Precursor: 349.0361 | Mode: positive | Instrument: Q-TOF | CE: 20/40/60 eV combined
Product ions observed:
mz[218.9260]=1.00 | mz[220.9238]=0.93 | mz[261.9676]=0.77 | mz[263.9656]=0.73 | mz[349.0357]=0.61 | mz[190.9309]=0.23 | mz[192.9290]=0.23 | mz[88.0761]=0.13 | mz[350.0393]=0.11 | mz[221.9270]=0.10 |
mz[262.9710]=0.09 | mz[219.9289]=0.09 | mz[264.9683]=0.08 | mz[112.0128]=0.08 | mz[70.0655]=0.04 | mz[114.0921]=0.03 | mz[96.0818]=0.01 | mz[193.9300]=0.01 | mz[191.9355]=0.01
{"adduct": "[M+H]+", "neutral_mass": "348.0285", "precursor_ion": "C13H16BrF2N2O2+", "fragments": "261.9676 C9H7BrF2NO+; 218.9260 C7H2BrF2O+; 190.9309 C6H2BrF2+; 112.0128 C6H2F2+; 88.0761 C4H10NO+", "diagnostic_ions": "70.0655 = pyrrolinium (proline/pyrrolidine immonium)", "formula": "C13H15BrF2N2O2", "rdbe": "6", "groups": "amide, alcohol, tertiary amine, benzene ring, pyrrolidine, aryl fluoride, aryl bromide", "smiles": "O=C(NCCN1CCC(O)C1)c1cc(F)cc(Br)c1F", "name": "3-bromo-2,5-difluoro-N-{2-[(3R)-3-hydroxypyrrolidin-1-yl]ethyl}benzamide"}
